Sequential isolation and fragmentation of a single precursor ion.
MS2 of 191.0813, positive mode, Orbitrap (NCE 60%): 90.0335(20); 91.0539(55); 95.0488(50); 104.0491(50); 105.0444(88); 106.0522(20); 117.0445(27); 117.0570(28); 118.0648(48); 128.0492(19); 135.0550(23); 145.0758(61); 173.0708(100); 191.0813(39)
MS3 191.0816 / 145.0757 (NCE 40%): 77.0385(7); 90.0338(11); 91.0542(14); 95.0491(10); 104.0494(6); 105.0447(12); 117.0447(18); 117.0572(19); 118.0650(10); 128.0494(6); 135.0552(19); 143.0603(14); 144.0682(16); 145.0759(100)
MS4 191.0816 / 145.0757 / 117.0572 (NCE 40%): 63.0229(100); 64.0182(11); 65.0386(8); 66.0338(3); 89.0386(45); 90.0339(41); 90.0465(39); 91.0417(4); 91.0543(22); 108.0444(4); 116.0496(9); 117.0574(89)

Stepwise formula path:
C10H11N2O2+, minus CH2O2 gives C9H9N2+, minus CH2N gives C8H7N+
ADDUCT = [M+H]+
FORMULA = C10H10N2O2
SMILES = Cc1cc(C)n2ccc(C(=O)O)c2n1
